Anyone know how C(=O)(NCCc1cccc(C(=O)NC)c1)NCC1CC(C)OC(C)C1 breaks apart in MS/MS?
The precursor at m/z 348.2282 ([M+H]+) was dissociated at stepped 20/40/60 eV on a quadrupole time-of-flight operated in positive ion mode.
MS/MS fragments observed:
91.055  26 C7H7+
103.055  71 C8H7+
105.071  87 C8H9+
109.102  93 C8H13+
126.129  39 C8H16N+
131.050  127 C9H7O+
133.065  46 C9H9O+
142.123  43 C8H16NO+
144.082  31 C10H10N+
144.139  82 C8H18NO+
148.076  293 C9H10NO+
152.107  30 C9H14NO+
162.092  435 C10H12NO+
174.056  49 C10H8NO2+
179.118  1000 C10H15N2O+
205.098  168 C11H13N2O2+
330.219  110 C19H28N3O2+
348.229  126 C19H30N3O3+
